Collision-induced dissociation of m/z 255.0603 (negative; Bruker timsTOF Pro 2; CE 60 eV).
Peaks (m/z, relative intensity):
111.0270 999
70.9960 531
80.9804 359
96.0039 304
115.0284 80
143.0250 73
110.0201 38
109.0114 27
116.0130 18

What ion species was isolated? [M-H]-. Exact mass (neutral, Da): 256.0670. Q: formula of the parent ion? C14H11N2OS-. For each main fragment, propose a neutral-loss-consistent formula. 143.0250 C8H3N2O-; 115.0284 C7H3N2-; 111.0270 C6H7S-; 110.0201 C6H6S-; 96.0039 C5H4S-. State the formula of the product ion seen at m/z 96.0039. C5H4S-. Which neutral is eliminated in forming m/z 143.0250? C6H8S. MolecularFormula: C14H12N2OS. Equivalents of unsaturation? 10. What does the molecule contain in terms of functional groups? amide; nitrile; benzene ring; thiophene. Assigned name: N-(3-cyanophenyl)-4,5-dimethylthiophene-2-carboxamide. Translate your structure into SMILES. Cc1cc(C(=O)Nc2cccc(C#N)c2)sc1C.
